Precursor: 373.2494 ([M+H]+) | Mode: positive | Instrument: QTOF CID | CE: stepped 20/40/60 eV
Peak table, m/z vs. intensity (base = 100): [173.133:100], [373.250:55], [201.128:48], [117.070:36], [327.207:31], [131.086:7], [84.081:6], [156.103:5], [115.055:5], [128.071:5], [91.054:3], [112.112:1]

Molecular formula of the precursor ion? C22H33N2O3+. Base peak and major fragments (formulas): 327.207 C20H27N2O2+; 201.128 C14H17O+; 173.133 C13H17+; 156.103 C8H14NO2+; 131.086 C10H11+; 117.070 C9H9+; 115.055 C9H7+; 84.081 C5H10N+. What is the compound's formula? C22H32N2O3. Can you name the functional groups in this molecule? amide, carbamate, benzene ring, piperidine. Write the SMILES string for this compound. C1CC1(C(=O)NC1CCN(C(=O)OCC)CC1)c1ccc(C(C)(C)C)cc1. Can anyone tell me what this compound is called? ethyl 4-[1-(4-tert-butylphenyl)cyclopropaneamido]piperidine-1-carboxylate.
